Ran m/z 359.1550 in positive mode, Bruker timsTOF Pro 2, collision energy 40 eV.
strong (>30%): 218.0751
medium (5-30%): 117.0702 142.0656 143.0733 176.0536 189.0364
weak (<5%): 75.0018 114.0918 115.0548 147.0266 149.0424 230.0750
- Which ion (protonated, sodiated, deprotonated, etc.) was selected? [M+H]+
- what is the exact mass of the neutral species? 358.1463
- Formula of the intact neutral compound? C18H22N4O2S
- What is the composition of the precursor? C18H23N4O2S+
- Loss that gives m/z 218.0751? C7H11NO2
- Please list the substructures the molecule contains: amide; benzene ring
- Structure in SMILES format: CC(C)(C)C(=O)NCC(=O)Nc1nnc(C2(c3ccccc3)CC2)s1
